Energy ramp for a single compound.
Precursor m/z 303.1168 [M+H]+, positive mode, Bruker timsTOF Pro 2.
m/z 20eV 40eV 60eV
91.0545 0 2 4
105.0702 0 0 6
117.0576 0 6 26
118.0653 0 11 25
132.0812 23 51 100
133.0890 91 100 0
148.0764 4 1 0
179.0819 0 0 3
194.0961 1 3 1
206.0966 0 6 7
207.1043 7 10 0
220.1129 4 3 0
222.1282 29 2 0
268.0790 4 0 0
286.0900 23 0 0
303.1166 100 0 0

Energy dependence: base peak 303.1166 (C16H19N2O2S+) at low CE -> 132.0812 (C9H10N+) at high CE.
Write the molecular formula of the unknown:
C16H18N2O2S
Top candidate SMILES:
Cc1cccc2c1CCN2Cc1ccccc1S(N)(=O)=O
